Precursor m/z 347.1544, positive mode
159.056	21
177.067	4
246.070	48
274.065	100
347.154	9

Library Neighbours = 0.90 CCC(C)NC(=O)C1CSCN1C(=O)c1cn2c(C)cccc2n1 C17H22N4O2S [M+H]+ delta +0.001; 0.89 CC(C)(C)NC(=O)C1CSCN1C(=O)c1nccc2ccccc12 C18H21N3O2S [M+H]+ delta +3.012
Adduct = [M+H]+
Formula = C17H22N4O2S
Precursor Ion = C17H23N4O2S+
Fragments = 274.065 C13H12N3O2S+, 246.070 C12H12N3OS+, 159.056 C9H7N2O+
Smiles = CCC(C)NC(=O)C1CSCN1C(=O)c1cn2ccc(C)cc2n1
Instrument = Bruker timsTOF Pro 2
Collision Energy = 20 eV
Ccs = 183.0
